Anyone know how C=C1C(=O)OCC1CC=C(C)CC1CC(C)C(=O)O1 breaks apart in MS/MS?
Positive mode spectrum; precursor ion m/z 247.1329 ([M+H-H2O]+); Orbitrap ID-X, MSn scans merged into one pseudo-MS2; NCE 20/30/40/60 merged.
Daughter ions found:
{{"mz": 247.133, "int": 1.00}, {"mz": 229.123, "int": 0.54}, {"mz": 145.101, "int": 0.46}, {"mz": 201.127, "int": 0.45}, {"mz": 91.054, "int": 0.42}, {"mz": 152.062, "int": 0.42}, {"mz": 105.070, "int": 0.33}, {"mz": 129.070, "int": 0.22}, {"mz": 79.054, "int": 0.22}, {"mz": 131.085, "int": 0.21}, {"mz": 149.096, "int": 0.19}, {"mz": 183.118, "int": 0.19}, {"mz": 67.054, "int": 0.17}, {"mz": 115.054, "int": 0.16}, {"mz": 95.049, "int": 0.16}, {"mz": 173.096, "int": 0.15}, {"mz": 150.046, "int": 0.14}}
